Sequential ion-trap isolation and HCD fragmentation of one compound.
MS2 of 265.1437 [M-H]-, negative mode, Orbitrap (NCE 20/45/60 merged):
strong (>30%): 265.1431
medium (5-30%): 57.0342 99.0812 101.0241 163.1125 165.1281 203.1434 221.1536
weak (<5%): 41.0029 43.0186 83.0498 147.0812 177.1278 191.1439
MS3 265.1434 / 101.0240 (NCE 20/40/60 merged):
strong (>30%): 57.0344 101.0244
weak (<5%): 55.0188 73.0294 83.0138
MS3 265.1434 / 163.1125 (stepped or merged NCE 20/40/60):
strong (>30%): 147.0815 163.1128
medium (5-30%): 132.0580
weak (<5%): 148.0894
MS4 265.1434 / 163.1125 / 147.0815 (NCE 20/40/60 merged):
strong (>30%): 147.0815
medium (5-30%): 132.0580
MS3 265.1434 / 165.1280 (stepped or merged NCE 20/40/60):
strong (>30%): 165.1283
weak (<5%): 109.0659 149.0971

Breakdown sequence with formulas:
C15H21O4-, minus C11H16O gives C4H5O3-
C15H21O4-, minus C4H6O3 gives C11H15O-, minus CH4 gives C10H11O-
C15H21O4-, minus C4H4O3 gives C11H17O-
formula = C15H22O4
smiles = OC(=O)C1CC(O)C2C3CC(=O)C(C)C13CC2(C)C
